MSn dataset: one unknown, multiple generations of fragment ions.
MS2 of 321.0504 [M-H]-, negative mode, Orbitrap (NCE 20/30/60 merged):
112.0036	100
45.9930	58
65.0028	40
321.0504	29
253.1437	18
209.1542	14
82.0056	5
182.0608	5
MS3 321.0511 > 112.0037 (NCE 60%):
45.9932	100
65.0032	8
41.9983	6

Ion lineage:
C17H9N2O5- -(C13H7NO2)-> C4H2NO3-
Q: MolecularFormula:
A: C17H10N2O5
Q: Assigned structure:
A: c12ccc(NC(=O)c3ccc([N+](=O)[O-])o3)cc1oc1ccccc12
